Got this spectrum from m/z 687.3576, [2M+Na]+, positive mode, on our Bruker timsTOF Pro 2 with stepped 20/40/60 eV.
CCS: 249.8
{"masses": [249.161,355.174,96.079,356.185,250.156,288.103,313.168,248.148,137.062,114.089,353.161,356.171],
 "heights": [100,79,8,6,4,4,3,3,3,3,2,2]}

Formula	C17H24N4O3
Smiles	Cc1nc(CN2CCCC(NC(=O)c3occc3C(C)C)C2)no1
